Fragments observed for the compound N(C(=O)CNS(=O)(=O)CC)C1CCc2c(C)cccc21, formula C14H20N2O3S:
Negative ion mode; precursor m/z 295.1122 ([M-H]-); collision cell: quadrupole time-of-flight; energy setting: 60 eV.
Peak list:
{63.9623, 100} [O2S-]
{129.0711, 86}
{73.0405, 47} [C2H5N2O-]
{78.9724, 42} [HNO2S-]
{79.9813, 38} [H2NO2S-]
{93.0025, 30}
{108.0111, 6} [C2H6NO2S-]
{64.9707, 5} [HO2S-]
{144.0810, 4} [C10H10N-]
{203.1156, 2} [C12H15N2O-]
{186.0891, 2} [C12H12NO-]
